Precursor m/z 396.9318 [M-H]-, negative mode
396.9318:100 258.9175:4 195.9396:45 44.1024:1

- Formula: C14H11BrN2O3S2
- Assign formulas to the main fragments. 258.9175 C7H4BrN2O2S-
- Deduced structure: Cc1sccc1CC(=O)NS(=O)(=O)c1cc(Br)cc(C#N)c1
- Which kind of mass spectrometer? Orbitrap ID-X
- CE: NCE 20%
